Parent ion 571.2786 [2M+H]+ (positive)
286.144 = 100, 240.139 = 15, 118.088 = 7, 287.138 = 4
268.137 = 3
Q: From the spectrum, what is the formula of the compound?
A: C17H19NO3
Q: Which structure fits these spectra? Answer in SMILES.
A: CC(C)C(NC(=O)Cc1cccc2ccccc12)C(=O)O
Q: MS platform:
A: Bruker timsTOF Pro 2
Q: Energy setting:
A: 20 eV
